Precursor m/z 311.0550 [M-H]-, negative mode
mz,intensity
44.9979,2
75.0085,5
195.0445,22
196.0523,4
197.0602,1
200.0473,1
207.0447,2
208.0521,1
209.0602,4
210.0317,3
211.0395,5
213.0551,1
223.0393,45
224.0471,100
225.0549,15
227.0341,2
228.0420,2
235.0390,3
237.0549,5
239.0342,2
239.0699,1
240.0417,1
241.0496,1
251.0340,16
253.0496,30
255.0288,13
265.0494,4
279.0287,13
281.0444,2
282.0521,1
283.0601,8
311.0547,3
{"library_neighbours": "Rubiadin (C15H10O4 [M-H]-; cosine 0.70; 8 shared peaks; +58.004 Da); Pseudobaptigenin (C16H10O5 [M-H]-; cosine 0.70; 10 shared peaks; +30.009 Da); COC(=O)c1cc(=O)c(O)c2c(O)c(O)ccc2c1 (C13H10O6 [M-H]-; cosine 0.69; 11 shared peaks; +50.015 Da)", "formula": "C17H12O6", "class": "Benzenoids > Anthracenes > Anthracenecarboxylic acids and derivatives", "np_class": "Polyketides > Polycyclic aromatic polyketides > Anthraquinones and anthrones", "groups": "ester, ketone, phenol, methoxy, benzene ring", "smiles": "c1(C)c(C(=O)OC)c(O)cc2c1C(=O)c1c(O)cccc1C2=O", "name": "aloesaponarin I", "reported_from": "Aloe debrana, Aloe trichosantha and others", "instrument": "Orbitrap ID-X", "collision_energy": "NCE 60"}
